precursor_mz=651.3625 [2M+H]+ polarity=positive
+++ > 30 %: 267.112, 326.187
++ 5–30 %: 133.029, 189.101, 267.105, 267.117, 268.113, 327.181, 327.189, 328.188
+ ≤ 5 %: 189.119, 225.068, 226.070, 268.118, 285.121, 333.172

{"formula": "C19H23N3O2", "fragments": "326.187 C19H24N3O2+; 267.112 C16H15N2O2+; 189.101 C11H13N2O+", "smiles": "CCCNC(=O)c1cccc(C(=O)N(c2cccnc2)C(C)C)c1", "instrument": "Bruker timsTOF Pro 2", "collision_energy": "20/40/60 eV combined", "ccs": "253.8"}
